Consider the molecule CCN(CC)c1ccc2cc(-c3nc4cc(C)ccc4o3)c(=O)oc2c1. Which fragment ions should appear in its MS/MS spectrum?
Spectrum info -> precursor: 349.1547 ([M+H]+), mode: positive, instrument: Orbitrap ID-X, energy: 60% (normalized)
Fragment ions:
strong (>30%): 305.092
medium (5-30%): 261.102 291.089 319.108 349.155
weak (<5%): 221.084 249.102 277.098 293.165
